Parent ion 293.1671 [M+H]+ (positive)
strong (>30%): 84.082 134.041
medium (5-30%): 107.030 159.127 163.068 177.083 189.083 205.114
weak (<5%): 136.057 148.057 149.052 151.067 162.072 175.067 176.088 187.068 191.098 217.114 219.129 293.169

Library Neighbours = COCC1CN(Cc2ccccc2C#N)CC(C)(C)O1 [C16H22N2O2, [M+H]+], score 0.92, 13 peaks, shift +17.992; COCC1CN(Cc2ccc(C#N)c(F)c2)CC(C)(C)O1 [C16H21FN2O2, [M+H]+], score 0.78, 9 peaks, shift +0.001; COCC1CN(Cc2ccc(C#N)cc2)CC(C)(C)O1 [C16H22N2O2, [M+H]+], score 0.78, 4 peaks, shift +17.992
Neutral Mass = 292.1587
Candidate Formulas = C13H22F2N2O3 (-0.1 ppm), C16H21FN2O2 (+3.8 ppm), C9H18F2N8O (+9.1 ppm); 18 CHNOPSFCl formulas within 10 ppm
Formula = C16H21FN2O2
Fragments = 205.114 C12H14FN2+, 189.083 C11H10FN2+, 177.083 C10H10FN2+, 163.068 C9H8FN2+, 149.052 C8H6FN2+, 134.041 C8H5FN+, 107.030 C7H4F+, 84.082 C5H10N+
Groups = methoxy; tertiary amine; nitrile; benzene ring; morpholine; aryl fluoride
Smiles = COCC1CN(Cc2cc(F)ccc2C#N)CC(C)(C)O1
Instrument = Bruker timsTOF Pro 2
Collision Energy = 40 eV
Ccs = 166.7
